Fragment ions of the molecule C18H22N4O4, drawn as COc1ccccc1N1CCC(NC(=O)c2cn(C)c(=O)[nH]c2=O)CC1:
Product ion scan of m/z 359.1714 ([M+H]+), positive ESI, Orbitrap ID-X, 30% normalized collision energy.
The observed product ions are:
intense (30-100%):
190.123
moderate (5-30%):
136.076 / 162.091 / 236.103 / 359.171
faint (0-5%):
152.045 / 208.072
